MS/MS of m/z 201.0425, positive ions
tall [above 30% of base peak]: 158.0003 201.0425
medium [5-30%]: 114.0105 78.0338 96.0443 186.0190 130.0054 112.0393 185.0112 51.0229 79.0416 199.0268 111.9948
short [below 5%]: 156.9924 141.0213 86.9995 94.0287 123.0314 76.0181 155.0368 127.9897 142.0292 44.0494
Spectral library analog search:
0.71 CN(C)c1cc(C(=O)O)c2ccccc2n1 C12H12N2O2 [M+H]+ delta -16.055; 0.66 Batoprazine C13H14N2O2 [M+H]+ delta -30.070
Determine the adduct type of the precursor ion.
[M+H]+
State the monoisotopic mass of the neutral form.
200.0353
So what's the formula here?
C8H9ClN2O2
Substructures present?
carboxylic acid; pyridine; aryl chloride
Title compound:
5-chloro-6-(dimethylamino)pyridine-3-carboxylic acid
Structural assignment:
CN(C)c1ncc(C(=O)O)cc1Cl
Instrument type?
Orbitrap ID-X, MSn scans merged into one pseudo-MS2
Collision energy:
merged NCE 20/40/45/60
